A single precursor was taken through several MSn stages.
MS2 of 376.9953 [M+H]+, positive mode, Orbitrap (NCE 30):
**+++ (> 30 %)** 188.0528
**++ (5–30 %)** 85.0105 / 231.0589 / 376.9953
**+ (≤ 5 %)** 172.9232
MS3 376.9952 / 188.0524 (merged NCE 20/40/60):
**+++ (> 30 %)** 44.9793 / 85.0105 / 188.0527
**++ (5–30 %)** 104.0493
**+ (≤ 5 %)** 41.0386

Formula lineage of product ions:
C16H14BrN2O2S+, minus C5H4BrNO2 gives C11H10NS+
{"formula": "C16H13BrN2O2S", "smiles": "O=C(NCCc1csc(-c2ccccc2)n1)c1ccc(Br)o1"}
